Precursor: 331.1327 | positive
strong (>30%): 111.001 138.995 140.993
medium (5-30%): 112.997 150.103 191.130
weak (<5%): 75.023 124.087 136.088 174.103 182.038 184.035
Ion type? [M+H]+. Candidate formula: C17H19ClN4O. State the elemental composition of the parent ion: C17H20ClN4O+. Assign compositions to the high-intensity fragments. 191.130 C10H15N4+, 182.038 C9H9ClNO+, 150.103 C8H12N3+, 138.995 C7H4ClO+, 124.087 C6H10N3+, 111.001 C6H4Cl+. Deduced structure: Cc1cnc(N2CCN(C(=O)c3cccc(Cl)c3)CC2)nc1C. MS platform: Bruker timsTOF Pro 2. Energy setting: 40 eV. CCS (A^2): 172.2.
